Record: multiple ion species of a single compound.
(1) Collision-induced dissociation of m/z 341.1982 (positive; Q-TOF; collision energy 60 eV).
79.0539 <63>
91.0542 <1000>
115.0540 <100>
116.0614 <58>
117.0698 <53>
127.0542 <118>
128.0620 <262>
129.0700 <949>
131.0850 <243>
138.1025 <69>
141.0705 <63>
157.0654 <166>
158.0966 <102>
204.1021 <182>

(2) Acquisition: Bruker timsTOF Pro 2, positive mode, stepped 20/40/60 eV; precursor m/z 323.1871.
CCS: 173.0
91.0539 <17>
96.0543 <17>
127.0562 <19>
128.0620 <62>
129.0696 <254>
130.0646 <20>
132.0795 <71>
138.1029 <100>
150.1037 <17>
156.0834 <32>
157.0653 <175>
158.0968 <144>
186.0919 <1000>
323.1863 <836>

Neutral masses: 340.1909 from 341.1982 as [M+H]+; 340.1904 from 323.1871 as [M+H-H2O]+.
Formula: C19H24N4O2
Fragments: from the [M+H-H2O]+ precursor, 186.0919 C12H12NO+, 158.0968 C11H12N+, 157.0653 C11H9O+, 138.1029 C7H12N3+, 129.0696 C10H9+
Smiles: O=C(O)C1CN(Cc2nnc3n2CCCCC3)CC1c1ccccc1
